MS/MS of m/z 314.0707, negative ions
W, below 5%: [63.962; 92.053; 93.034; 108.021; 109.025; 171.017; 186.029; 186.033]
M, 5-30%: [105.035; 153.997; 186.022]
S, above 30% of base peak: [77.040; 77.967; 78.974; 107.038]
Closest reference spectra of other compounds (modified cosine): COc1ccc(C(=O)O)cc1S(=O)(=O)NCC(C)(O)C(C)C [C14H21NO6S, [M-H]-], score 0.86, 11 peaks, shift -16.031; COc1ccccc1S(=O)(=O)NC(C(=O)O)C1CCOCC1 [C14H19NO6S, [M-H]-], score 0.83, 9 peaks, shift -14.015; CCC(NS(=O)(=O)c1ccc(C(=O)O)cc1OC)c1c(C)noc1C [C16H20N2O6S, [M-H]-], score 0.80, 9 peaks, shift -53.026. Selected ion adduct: [M-H]-. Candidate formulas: C9H13F4N5OS (+0.9 ppm), C13H17NO6S (+1.0 ppm), C17H9N5O2 (+7.5 ppm), C11H12ClF2N7 (-9.8 ppm); 56 CHNOPSFCl formulas within 10 ppm. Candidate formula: C13H17NO6S. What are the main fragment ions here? 107.038 C6H5NO-; 78.974 HNO2S-; 77.040 C6H5-. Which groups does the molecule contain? carboxylic acid; methoxy; sulfonamide; benzene ring. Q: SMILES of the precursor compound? COc1ccccc1S(=O)(=O)NC1(C(=O)O)CCOCC1. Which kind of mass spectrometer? Bruker timsTOF Pro 2. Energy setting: 60 eV. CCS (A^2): 165.0.
